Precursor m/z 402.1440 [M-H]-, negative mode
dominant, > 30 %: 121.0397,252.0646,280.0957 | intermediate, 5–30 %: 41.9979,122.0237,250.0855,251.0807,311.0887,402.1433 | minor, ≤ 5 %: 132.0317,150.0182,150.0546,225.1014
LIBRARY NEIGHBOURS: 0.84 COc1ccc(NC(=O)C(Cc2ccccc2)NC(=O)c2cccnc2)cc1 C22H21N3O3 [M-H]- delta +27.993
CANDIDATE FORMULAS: C13H22ClF4N7O (+0.6 ppm), C11H21F4N9OS (-3.3 ppm), C23H21N3O4 (-4.8 ppm); 61 CHNOPSFCl formulas within 5 ppm
FORMULA: C23H21N3O4
GROUPS: amide, benzene ring, pyridine
SMILES: O1CCOc2cc(NC(=O)C(Cc3ccccc3)NC(=O)c3cccnc3)ccc21
INSTRUMENT: Orbitrap ID-X
COLLISION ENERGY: NCE 30%
